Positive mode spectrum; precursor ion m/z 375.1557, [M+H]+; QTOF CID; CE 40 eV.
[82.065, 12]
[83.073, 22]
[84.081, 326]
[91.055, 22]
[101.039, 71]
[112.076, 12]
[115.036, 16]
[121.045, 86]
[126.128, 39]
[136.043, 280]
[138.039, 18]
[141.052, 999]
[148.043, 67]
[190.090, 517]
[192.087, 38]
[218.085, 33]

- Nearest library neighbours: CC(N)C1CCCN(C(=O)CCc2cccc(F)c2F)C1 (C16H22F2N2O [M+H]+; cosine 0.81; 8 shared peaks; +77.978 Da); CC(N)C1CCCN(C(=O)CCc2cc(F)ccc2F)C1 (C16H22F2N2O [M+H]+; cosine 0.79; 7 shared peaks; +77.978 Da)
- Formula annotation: C17H24F2N2O3S
- Ion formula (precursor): C17H25F2N2O3S+
- Give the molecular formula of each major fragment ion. 190.090 C8H16NO2S+; 141.052 C8H7F2+; 136.043 C4H10NO2S+; 121.045 C8H6F+; 84.081 C5H10N+
- Diagnostic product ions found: 91.055 = benzyl/tropylium, 84.081 = tetrahydropyridinium (piperidine type)
- Predicted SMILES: C(CC)S(=O)(=O)N1CCCC(C(=O)NC(C)c2ccc(F)c(F)c2)C1
